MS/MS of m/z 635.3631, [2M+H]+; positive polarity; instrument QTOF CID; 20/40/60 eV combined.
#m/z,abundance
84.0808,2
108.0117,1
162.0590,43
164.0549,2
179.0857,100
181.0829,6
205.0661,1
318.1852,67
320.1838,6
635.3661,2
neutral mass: 317.1773
formula: C14H27N3O3S
smiles: CS(=O)(=O)N1CCCC(NC(=O)NC2CCCCCC2)C1
name: 1-cycloheptyl-3-(1-methanesulfonylpiperidin-3-yl)urea
